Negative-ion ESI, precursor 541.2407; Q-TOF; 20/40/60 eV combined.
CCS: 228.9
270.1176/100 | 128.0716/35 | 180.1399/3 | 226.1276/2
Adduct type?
[2M-H]-
Neutral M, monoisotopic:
271.1242
Which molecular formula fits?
C13H21NO3S
Canonical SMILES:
O=C(O)C1CCCCN1C(=O)CC1CCSCC1
Proper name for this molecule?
1-[2-(thian-4-yl)acetyl]piperidine-2-carboxylic acid
